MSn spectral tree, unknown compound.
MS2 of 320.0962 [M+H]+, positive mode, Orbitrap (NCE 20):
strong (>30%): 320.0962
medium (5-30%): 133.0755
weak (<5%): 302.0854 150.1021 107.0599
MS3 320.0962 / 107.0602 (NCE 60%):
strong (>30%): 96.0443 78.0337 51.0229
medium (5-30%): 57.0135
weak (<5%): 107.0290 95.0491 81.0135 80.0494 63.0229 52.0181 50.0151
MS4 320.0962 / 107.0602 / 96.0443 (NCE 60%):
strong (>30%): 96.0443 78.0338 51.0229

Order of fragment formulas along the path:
C16H16ClFN3O+, minus C10H9ClFNO gives C6H7N2+
Formula: C16H15ClFN3O
Smiles: O=C(Cc1c(F)cccc1Cl)NC1CN(c2ccccn2)C1
